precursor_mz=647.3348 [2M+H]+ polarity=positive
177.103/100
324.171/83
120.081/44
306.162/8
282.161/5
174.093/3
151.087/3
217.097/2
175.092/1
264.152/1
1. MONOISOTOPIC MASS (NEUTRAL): 323.1634
2. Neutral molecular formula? C19H21N3O2
3. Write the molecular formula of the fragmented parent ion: C38H43N6O4+
4. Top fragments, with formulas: 324.171 C19H22N3O2+; 177.103 C10H13N2O+; 120.081 C8H10N+
5. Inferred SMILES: CC(=O)Nc1cccc(NC2CCN(c3ccc(C)cc3)C2=O)c1
6. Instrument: Bruker timsTOF Pro 2
7. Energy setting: 40 eV
8. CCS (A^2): 247.9
